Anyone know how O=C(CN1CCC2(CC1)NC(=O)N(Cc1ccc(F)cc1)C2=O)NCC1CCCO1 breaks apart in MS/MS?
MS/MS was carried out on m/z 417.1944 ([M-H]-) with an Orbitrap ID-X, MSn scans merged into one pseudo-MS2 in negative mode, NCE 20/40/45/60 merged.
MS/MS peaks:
strong (>30%): 41.998 [CNO-] 223.145 [C12H19N2O2-] 288.115 [C15H15FN3O2-] 417.194 [C21H26FN4O4-]
medium (5-30%): 52.019 [C3H2N-] 58.029 [C2H4NO-] 81.046 [C4H5N2-] 95.030 [C6H4F-] 139.088 [C7H11N2O-] 157.097 [C7H13N2O2-] 219.057 [C11H8FN2O2-] 229.078 [C13H10FN2O-] 231.094 [C13H12FN2O-] 260.084 [C13H11FN3O2-] 290.131 [C15H17FN3O2-] 374.187 [C20H25FN3O3-]
